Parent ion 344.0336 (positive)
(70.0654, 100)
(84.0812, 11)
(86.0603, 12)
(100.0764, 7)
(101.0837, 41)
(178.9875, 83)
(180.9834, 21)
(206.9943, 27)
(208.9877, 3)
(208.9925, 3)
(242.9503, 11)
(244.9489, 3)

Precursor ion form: [M+H]+. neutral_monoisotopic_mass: 343.0257. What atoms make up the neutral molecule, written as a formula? C12H13ClF3NO3S. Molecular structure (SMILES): C1COC(C)CN1S(=O)(=O)c1ccc(Cl)c(C(F)(F)F)c1. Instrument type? Bruker timsTOF Pro 2. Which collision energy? 40 eV. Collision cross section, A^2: 167.2.
